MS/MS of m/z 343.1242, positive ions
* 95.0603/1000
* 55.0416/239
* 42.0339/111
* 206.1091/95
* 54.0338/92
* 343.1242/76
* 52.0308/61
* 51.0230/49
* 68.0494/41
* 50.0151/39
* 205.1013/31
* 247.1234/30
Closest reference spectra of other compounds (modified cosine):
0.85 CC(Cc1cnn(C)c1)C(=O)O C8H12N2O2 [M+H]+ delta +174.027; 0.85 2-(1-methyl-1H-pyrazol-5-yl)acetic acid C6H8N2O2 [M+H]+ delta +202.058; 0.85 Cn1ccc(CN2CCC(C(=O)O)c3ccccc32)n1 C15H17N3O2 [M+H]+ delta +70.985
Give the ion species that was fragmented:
[M+H]+
What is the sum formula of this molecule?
C14H19FN4O3S
What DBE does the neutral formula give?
7
Functional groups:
alcohol, aniline nitrogen, sulfonamide, benzene ring, pyrazole, aryl fluoride
Propose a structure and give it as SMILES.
CC(CO)NS(=O)(=O)c1cc(F)ccc1NCc1ccn(C)n1
Which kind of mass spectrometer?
Orbitrap ID-X, MSn scans merged into one pseudo-MS2
Which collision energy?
NCE 15/20/30/40/60 merged
